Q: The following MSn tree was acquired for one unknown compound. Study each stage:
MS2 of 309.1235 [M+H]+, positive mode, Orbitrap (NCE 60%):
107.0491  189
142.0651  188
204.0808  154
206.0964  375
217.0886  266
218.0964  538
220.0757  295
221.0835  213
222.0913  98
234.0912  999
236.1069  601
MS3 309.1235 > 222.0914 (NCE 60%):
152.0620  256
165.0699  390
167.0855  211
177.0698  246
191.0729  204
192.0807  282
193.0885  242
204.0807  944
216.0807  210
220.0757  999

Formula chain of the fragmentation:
C18H17N2O3+ -(C3H5NO2)-> C15H12NO+
Q: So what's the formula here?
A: C18H16N2O3
Q: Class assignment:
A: Alkaloids and derivatives / Harmala alkaloids
Q: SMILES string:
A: O=C(O)C1Cc2c([nH]c3ccccc23)C(c2ccc(O)cc2)N1
Q: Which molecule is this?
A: 1-(4-hydroxyphenyl)-2,3,4,9-tetrahydro-1H-beta-carboline-3-carboxylic acid
